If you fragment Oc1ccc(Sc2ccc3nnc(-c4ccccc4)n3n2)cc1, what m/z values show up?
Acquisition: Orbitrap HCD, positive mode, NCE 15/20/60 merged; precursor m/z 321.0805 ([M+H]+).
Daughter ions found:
53.0385 3 | 67.0289 3 | 79.0289 4 | 81.0333 13 | 92.0493 4 | 94.0398 4 | 97.0105 22 | 104.0493 8 | 119.0602 20 | 125.0054 57 | 197.0821 100 | 321.0803 39
